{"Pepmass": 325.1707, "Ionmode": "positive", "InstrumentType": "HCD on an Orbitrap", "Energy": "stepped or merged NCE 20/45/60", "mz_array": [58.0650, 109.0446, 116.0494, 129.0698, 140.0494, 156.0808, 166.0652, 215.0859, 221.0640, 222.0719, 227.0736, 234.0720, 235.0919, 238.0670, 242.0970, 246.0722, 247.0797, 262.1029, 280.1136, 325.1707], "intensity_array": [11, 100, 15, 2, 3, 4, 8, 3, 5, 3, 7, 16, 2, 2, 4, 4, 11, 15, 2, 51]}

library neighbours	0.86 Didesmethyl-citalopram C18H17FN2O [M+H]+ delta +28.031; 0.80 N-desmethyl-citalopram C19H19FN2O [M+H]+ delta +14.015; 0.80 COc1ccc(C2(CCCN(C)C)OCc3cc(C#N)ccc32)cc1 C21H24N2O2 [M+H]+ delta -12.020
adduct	[M+H]+
neutral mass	324.1638
formula	C20H21FN2O
precursor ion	C20H22FN2O+
fragments	234.0720 C16H9FN+; 116.0494 C8H6N+; 109.0446 C7H6F+
class	Benzenoids > Benzene and substituted derivatives > Phenylbutylamines
groups	tertiary amine, nitrile, benzene ring, aryl fluoride
smiles	CN(C)CCCC1(c2ccc(F)cc2)OCc2cc(C#N)ccc21
name	Escitalopram
